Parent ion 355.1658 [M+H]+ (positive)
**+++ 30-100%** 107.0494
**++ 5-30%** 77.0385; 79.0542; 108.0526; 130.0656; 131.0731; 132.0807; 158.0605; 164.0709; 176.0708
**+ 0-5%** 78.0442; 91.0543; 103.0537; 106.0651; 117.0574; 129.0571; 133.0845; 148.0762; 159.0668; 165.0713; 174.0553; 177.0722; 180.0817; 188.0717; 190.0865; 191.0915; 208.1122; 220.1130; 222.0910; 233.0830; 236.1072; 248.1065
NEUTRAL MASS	354.1580
CANDIDATE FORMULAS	C20H22N2O4 (+1.6 ppm), C17H26ClF3O2 (+3.3 ppm), C19H27ClO4 (-3.6 ppm), C16H28ClFO5 (-6.8 ppm), C9H23F4N6O2P (+8.2 ppm); 66 CHNOPSFCl formulas within 10 ppm
FORMULA	C20H22N2O4
SMILES	COC(=O)c1cccc2c1CCCN2Cc1cccc(OCC(N)=O)c1
INSTRUMENT	Bruker timsTOF Pro 2
COLLISION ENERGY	60 eV
CCS	182.7
